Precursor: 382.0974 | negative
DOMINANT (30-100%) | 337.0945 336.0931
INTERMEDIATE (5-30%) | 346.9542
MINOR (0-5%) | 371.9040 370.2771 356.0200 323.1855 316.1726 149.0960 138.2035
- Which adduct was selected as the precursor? [M+HCOO]-
- State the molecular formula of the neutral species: C16H17ClFN3O2
- For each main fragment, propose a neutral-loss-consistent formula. 336.0931 C16H16ClFN3O2-
- Tentative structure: O=C(NCCc1ncc[nH]1)C1CCOC1c1ccc(Cl)c(F)c1
- MS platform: Bruker timsTOF Pro 2
- CE: 20 eV
- Collision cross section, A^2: 256.0
